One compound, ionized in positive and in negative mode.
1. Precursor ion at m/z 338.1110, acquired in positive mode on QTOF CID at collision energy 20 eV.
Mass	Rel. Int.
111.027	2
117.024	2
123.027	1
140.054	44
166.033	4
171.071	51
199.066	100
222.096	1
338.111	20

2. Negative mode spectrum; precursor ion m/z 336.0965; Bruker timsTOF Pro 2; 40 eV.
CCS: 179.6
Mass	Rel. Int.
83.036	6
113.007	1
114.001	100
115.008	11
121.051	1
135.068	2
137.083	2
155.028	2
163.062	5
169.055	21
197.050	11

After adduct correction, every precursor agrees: 337.1037 from 338.1110 as [M+H]+; 337.1038 from 336.0965 as [M-H]-.
formula	C14H19N5OS2
fragments	from the [M-H]- precursor, 197.050 C7H9N4OS-; 169.055 C6H9N4S-; 115.008 C2H3N4S-; 83.036 C2H3N4-
name	2-[(5-amino-4H-1,2,4-triazol-3-yl)sulfanyl]-3-methyl-1-{4H,5H,6H,7H-thieno[3,2-c]pyridin-5-yl}butan-1-one
smiles	CC(C)C(Sc1nnc(N)[nH]1)C(=O)N1CCc2sccc2C1
